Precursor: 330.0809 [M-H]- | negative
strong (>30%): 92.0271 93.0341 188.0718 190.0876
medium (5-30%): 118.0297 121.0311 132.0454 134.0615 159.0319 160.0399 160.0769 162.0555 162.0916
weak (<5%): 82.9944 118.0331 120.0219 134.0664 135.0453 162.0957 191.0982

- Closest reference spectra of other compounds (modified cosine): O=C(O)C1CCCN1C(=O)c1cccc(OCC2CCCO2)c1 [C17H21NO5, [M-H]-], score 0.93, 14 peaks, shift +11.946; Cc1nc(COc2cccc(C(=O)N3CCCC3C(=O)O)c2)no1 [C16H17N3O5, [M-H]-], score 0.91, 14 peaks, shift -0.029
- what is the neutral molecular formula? C17H17NO4S
- Major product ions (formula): 190.0876 C11H12NO2-; 188.0718 C11H10NO2-; 92.0271 C6H4O-
- Canonical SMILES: O=C(O)C1CCCN1C(=O)c1cccc(OCc2cccs2)c1
- MS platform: Bruker timsTOF Pro 2
- Energy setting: 60 eV
- CCS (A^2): 176.1
